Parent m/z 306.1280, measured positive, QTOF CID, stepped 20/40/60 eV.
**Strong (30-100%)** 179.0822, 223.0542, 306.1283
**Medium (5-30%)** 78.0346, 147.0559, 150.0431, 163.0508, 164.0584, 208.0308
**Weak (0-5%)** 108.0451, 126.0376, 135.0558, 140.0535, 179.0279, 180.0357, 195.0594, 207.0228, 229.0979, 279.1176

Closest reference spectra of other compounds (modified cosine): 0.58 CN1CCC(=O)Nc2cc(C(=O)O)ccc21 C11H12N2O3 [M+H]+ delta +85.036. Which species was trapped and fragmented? [M+H]+. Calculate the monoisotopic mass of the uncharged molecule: 305.1198. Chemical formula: C15H19N3O2S. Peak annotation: 164.0584 C8H8N2O2+, 163.0508 C8H7N2O2+, 150.0431 C7H6N2O2+, 147.0559 C8H7N2O+, 78.0346 C5H4N+. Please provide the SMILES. COc1cccnc1N(C)C(=O)c1scnc1C(C)(C)C.
